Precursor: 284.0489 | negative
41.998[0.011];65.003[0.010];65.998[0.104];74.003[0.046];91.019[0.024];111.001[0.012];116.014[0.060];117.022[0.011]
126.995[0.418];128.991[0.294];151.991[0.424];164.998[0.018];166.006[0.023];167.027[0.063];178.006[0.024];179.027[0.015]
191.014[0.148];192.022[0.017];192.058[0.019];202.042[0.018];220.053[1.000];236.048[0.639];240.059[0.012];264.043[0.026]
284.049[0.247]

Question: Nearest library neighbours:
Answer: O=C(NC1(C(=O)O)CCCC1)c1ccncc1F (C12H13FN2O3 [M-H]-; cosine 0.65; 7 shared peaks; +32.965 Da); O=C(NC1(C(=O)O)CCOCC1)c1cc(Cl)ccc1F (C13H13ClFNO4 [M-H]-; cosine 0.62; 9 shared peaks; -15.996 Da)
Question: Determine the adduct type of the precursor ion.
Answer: [M-H]-
Question: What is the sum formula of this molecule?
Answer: C13H13ClFNO3
Question: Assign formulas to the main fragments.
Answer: 236.048 C12H11ClNO2-; 220.053 C12H11ClNO-; 151.991 C7H3ClNO-; 116.014 C7H2NO-; 65.998 C3NO-
Question: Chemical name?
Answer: 1-(5-chloro-2-fluorobenzamido)cyclopentane-1-carboxylic acid
Question: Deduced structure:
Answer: O=C(NC1(C(=O)O)CCCC1)c1cc(Cl)ccc1F
Question: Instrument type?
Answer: Orbitrap ID-X, MSn scans merged into one pseudo-MS2
Question: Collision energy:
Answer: NCE 20/30/40/60 merged
